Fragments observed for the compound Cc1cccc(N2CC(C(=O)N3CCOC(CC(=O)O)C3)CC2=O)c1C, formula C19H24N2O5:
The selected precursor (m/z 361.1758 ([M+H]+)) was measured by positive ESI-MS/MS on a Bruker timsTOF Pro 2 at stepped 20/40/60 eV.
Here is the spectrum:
mz,intensity
91.055,2
105.071,8
107.086,2
134.097,100
228.088,14
361.177,40
CCS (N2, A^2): 186.0
